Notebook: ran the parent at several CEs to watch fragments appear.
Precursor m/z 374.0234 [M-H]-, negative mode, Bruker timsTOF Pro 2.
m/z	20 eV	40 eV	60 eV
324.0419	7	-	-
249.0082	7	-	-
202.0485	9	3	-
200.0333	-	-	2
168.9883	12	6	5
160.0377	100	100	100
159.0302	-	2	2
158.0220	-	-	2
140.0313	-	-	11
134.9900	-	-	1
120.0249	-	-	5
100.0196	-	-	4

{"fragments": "168.9883 C8H6ClS-; 160.0377 C7H5F3N-; 140.0313 C7H4F2N-", "formula": "C16H13ClF3NO2S", "smiles": "O=C(CS(=O)Cc1ccc(Cl)cc1)Nc1ccc(C(F)(F)F)cc1"}
